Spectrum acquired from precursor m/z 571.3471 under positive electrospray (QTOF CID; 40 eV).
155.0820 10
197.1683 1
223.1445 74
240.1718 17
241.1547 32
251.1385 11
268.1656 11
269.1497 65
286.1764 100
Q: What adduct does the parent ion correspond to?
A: [2M+H]+
Q: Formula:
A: C13H23N3O4
Q: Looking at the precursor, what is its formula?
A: C26H47N6O8+
Q: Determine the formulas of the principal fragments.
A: 286.1764 C13H24N3O4+; 269.1497 C13H21N2O4+; 268.1656 C13H22N3O3+; 251.1385 C13H19N2O3+; 241.1547 C12H21N2O3+; 240.1718 C12H22N3O2+; 223.1445 C12H19N2O2+; 155.0820 C7H11N2O2+
Q: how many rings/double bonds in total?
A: 4
Q: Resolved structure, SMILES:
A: CCC(C)C(NC(=O)C1CCCN(C(N)=O)C1)C(=O)O
Q: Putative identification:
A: (2S,3S)-2-[(1-carbamoylpiperidin-3-yl)formamido]-3-methylpentanoic acid
